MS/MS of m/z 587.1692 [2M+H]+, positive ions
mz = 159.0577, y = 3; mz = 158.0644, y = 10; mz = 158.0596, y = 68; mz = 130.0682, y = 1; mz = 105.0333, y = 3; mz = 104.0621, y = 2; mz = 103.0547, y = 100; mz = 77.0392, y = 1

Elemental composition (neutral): C16H11N3O3
Give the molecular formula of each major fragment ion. 158.0596 C10H8NO+
Groups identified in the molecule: benzene ring, pyridine
Canonical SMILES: c1cccc(-c2cnc(Cn3c(=O)oc4cccnc43)o2)c1
Instrument: Bruker timsTOF Pro 2
Collision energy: 60 eV
CCS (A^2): 223.3
